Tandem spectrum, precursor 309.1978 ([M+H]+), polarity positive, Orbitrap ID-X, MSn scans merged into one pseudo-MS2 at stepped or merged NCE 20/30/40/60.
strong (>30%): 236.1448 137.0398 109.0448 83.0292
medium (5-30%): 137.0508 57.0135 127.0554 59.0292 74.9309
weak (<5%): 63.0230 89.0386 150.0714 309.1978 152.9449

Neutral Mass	308.1900
Fragments	236.1448 C14H19FNO+; 137.0398 C8H6FO+; 109.0448 C7H6F+
Formula	C17H25FN2O2
Rdbe	6
Smiles	Cc1cc(C(=O)N(C)C(CN2CC(O)C2)C(C)C)ccc1F
Name	CCR2 antagonist 3
